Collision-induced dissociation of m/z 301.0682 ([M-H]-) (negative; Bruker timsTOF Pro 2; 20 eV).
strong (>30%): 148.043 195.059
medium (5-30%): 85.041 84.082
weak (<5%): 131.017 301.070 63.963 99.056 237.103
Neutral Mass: 302.0759
Precursor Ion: C12H17N2O3S2-
Fragments: 195.059 C9H11N2OS-, 148.043 C5H10NO2S-, 131.017 C5H7O2S-, 85.041 C3H5N2O-, 84.082 C5H10N-
Formula: C12H18N2O3S2
Rdbe: 5
Groups: urea; thiophene
Smiles: CC1CS(=O)(=O)CCN1C(=O)NCCc1cccs1
